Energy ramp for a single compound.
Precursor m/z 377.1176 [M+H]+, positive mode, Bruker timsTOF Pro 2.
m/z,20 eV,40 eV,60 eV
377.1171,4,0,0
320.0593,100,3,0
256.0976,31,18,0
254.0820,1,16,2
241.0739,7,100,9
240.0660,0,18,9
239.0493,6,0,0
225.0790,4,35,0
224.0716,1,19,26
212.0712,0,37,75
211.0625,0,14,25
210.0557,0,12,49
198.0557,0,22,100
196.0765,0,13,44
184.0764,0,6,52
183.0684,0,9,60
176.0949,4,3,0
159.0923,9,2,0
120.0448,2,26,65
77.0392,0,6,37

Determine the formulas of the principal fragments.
320.0593 C15H14NO5S+; 120.0448 C7H6NO+; 77.0392 C6H5+
What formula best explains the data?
C18H20N2O5S
Suggested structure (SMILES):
C=CCNC(=O)c1ccccc1NS(=O)(=O)c1cc(OC)ccc1OC
